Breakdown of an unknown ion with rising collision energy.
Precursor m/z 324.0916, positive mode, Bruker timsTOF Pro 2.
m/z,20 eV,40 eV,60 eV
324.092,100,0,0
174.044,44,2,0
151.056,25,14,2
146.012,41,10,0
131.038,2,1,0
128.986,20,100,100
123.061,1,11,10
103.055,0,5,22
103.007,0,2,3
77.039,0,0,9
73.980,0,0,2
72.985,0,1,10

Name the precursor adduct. [M+H]+. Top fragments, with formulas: 151.056 C9H8FO+; 123.061 C8H8F+. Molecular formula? C15H15ClFN3O2. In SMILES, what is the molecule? CCn1ncc(Cl)c1C(=O)NC1CCOc2ccc(F)cc21.
